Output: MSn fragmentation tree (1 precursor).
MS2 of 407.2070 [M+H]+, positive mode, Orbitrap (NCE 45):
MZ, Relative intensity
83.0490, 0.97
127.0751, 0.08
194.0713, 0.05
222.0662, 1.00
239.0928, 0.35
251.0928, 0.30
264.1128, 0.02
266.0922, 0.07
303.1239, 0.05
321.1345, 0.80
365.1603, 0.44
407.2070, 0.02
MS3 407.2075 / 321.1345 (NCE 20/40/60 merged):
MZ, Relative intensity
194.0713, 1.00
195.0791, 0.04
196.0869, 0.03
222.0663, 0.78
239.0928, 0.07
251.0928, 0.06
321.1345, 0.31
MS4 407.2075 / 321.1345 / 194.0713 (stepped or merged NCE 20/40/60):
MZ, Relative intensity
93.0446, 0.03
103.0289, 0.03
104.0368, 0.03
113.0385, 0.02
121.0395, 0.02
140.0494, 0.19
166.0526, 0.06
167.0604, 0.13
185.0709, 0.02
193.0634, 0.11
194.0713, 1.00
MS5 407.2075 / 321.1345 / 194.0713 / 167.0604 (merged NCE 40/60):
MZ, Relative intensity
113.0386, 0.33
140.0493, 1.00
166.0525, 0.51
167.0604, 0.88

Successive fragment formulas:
C23H27N4O3+, minus C5H10O gives C18H17N4O2+, minus C6H9NO2 gives C12H8N3+, minus CHN gives C11H7N2+
FORMULA	C23H26N4O3
SMILES	CC(C)n1c(-c2cccc(C(=O)N3CCC4(CC3)OCCO4)c2)nc2cccnc21
